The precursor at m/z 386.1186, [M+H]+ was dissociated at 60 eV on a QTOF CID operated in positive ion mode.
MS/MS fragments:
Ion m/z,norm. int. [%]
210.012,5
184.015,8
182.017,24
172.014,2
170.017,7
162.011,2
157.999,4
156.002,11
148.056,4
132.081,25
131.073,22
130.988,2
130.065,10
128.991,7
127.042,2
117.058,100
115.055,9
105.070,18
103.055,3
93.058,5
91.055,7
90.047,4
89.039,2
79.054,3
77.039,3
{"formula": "C19H17ClFN5O", "smiles": "Cc1c(C(=O)NCc2ccc3c(c2)CNC3)nnn1-c1ccc(Cl)cc1F"}
